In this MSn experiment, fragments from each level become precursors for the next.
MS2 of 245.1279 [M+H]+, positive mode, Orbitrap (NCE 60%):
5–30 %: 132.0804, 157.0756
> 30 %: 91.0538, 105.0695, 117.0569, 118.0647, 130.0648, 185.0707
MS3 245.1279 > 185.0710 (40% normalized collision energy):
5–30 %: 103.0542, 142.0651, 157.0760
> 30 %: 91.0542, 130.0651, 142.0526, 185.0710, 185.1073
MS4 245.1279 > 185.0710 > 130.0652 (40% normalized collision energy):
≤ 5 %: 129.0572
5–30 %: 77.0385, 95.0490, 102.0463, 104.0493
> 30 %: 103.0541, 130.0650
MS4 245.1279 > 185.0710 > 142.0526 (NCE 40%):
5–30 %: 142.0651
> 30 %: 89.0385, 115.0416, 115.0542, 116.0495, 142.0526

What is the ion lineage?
C14H17N2O2+ -(C3H8O)-> C11H9N2O+ -(C2HNO)-> C9H8N+
C14H17N2O2+ -(C3H8O)-> C11H9N2O+ -(C2H3O)-> C9H6N2+
{"formula": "C14H16N2O2", "smiles": "Cc1ccccc1-n1ncc(C(=O)O)c1C(C)C"}
